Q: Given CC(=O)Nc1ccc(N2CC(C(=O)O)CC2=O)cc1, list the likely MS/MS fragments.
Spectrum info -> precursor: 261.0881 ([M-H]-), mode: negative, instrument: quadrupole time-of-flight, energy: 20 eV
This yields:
strong (>30%): 99.0081 175.0515 217.0984 261.0869
medium (5-30%): 149.0719 161.0717 231.0769
weak (<5%): 133.0407
CCS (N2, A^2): 189.9
